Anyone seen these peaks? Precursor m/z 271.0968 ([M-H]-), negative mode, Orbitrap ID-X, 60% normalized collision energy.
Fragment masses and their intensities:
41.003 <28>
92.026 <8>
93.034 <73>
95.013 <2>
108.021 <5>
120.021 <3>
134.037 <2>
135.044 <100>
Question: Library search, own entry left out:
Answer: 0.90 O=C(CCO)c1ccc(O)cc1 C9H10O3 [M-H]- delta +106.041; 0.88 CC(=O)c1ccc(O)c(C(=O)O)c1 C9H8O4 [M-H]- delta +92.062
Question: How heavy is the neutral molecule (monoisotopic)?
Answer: 272.1049
Question: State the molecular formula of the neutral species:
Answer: C16H16O4
Question: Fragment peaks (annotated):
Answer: 135.044 C8H7O2-; 108.021 C6H4O2-; 93.034 C6H5O-; 92.026 C6H4O-; 41.003 C2HO-
Question: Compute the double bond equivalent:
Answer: 9
Question: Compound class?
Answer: Phenylpropanoids and polyketides / Linear 1,3-diarylpropanoids
Question: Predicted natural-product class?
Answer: Shikimates and Phenylpropanoids; Flavonoids; Chalcones
Question: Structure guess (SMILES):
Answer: COc1cc(O)ccc1CCC(=O)c1ccc(O)cc1
Question: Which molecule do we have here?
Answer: Loureirin C
Question: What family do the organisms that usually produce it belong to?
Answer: Asparagaceae
